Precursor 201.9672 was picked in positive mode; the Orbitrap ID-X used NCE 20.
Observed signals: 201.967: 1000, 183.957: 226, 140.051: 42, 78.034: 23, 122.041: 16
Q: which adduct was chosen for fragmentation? [M+H]+
Suggest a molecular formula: C5H5BBrNO2
Assigned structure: OB(O)c1ccc(Br)nc1
